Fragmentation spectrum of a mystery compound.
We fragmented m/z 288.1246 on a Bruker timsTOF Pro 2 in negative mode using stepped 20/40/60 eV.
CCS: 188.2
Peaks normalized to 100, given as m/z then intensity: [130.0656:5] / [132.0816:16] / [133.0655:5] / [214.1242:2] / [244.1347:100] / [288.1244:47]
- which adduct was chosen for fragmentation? [M-H]-
- Composition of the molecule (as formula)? C16H19NO4
- Deduced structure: O1CCC(C(=O)N2CCc3c(cccc3C(=O)O)C2)CC1
